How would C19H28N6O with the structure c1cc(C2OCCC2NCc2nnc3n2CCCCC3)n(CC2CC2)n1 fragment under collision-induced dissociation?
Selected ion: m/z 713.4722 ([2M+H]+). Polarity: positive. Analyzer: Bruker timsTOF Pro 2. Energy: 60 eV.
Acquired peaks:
|Ion m/z|height|assignment|
|---|---|---|
|135.092|2.2|C8H11N2+|
|138.103|48.0|C7H12N3+|
|150.103|13.6|C8H12N3+|
|167.130|7.1|C8H15N4+|
|191.119|3.0|C11H15N2O+|
|192.151|45.2|C11H18N3+|
|202.135|4.5|C12H16N3+|
|220.145|9.0|C12H18N3O+|
|235.156|11.4|C12H19N4O+|
|273.183|4.5|C14H21N6+|
|284.188|3.2|C16H22N5+|
|285.182|6.4|C15H21N6+|
|303.194|22.2|C15H23N6O+|
|327.230|18.4|C18H27N6+|
|339.230|13.9|C19H27N6+|
|357.240|100.0|C19H29N6O+|
